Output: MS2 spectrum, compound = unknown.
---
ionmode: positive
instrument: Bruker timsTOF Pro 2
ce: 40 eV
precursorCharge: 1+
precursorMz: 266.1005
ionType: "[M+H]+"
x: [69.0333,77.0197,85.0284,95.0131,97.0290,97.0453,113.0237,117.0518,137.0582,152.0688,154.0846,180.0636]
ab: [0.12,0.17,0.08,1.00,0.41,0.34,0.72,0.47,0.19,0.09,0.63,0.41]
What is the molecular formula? C11H14F3NO3. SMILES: O=C(O)C1(C(=O)N2CCCC(C(F)(F)F)C2)CC1.
